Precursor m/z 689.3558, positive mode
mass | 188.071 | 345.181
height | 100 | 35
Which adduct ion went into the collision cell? [2M+H]+. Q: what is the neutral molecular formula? C19H24N2O4. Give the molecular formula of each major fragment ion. 345.181 C19H25N2O4+, 188.071 C11H10NO2+. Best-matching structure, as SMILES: O=C(COC(=O)c1ccc(N2CCCC2=O)cc1)NC1CCCCC1. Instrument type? Bruker timsTOF Pro 2. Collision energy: stepped 20/40/60 eV. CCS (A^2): 261.9.
